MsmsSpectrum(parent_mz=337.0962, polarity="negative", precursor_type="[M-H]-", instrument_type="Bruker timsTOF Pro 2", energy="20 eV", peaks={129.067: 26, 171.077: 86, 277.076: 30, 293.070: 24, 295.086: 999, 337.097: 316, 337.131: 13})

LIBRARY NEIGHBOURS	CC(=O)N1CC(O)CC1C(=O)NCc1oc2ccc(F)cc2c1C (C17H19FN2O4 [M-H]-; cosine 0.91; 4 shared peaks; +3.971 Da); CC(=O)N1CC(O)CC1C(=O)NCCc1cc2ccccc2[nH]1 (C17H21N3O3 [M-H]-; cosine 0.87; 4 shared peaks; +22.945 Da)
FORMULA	C16H19ClN2O4
PRECURSOR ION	C16H18ClN2O4-
FRAGMENTS	295.086 C14H16ClN2O3-; 171.077 C7H11N2O3-
SMILES	CC(=O)N1CC(O)CC1C(=O)NCc1cc(Cl)cc2c1OCC2
